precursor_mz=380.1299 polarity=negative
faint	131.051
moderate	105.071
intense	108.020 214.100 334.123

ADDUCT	[M+HCOO]-
FORMULA	C16H21N3O3S
RDBE	8
SMILES	CCS(=O)(=O)CCn1cc(NC(=O)Cc2ccccc2C)cn1
NAME	N-{1-[2-(ethanesulfonyl)ethyl]-1H-pyrazol-4-yl}-2-(2-methylphenyl)acetamide
INSTRUMENT	Bruker timsTOF Pro 2
COLLISION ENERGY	20/40/60 eV combined
CCS	258.3
